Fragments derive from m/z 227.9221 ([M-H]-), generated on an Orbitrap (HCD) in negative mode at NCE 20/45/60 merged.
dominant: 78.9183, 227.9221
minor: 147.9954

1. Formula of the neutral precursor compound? C8H5BrClN
2. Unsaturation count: 6
3. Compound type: Organoheterocyclic compounds > Indoles and derivatives
4. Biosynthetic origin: Alkaloids; Tryptophan alkaloids
5. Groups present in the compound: benzene ring; indole; aryl chloride; aryl bromide
6. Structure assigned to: 6-bromo-3-chloro-1H-indole
7. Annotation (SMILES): Clc1c[nH]c2cc(Br)ccc12
8. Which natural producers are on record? Ptychodera flava
